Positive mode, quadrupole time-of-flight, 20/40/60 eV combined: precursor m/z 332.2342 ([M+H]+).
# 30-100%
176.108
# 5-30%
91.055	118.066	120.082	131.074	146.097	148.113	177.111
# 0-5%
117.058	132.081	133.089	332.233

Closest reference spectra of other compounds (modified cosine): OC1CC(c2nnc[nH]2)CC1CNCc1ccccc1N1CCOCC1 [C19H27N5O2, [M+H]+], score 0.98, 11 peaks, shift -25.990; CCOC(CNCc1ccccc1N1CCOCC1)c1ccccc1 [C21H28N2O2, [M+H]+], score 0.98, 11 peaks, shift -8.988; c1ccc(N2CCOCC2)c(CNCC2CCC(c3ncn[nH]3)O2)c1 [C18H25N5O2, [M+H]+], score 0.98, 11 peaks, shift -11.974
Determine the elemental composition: C19H29N3O2
Assigned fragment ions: 176.108 C11H14NO+; 146.097 C10H12N+; 118.066 C8H8N+
In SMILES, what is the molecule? c1ccc(N2CCOCC2)c(CNCC2CN(C3CC3)CCO2)c1
